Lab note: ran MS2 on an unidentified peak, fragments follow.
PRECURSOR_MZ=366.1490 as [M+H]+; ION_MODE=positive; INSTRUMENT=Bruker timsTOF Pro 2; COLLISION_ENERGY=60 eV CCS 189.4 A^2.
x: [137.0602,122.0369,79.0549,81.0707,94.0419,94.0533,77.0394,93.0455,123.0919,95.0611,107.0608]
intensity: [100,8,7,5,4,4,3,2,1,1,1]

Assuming [M+H]+, what neutral mass results? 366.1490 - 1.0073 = 365.1417 Da.
formula_candidates=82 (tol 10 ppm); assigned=C17H23N3O4S; error=+2.2 ppm; rdbe=8
MS2 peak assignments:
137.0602 C8H9O2+, loss of C9H15N3O2S
94.0533 C5H6N2+, loss of C12H18NO4S
81.0707 C6H9+, loss of C11H15N3O4S
79.0549 C6H7+, loss of C11H17N3O4S
Fragment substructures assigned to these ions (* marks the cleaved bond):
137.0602 *C(=O)c1oc(CC)cc1C
94.0533 *c1cnn(CC)c1
Final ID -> CCc1cc(C)c(C(=O)N2CCS(=O)(=O)CC2c2cnn(CC)c2)o1 | C17H23N3O4S
